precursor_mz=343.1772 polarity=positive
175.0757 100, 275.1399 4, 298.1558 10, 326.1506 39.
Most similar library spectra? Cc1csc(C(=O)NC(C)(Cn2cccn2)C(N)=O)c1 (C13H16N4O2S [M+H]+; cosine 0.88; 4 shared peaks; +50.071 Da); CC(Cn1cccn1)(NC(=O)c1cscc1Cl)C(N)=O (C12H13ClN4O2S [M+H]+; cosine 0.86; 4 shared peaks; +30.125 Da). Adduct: [M+H]+. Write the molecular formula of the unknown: C18H22N4O3. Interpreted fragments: 326.1506 C18H20N3O3+; 298.1558 C17H20N3O2+; 175.0757 C11H11O2+. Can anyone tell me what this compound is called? 2-[(2,2-dimethyl-2,3-dihydro-1-benzofuran-5-yl)formamido]-2-methyl-3-(1H-pyrazol-1-yl)propanamide. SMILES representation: CC1(C)Cc2cc(C(=O)NC(C)(Cn3cccn3)C(N)=O)ccc2O1. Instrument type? Bruker timsTOF Pro 2. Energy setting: 20 eV. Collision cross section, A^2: 188.0.
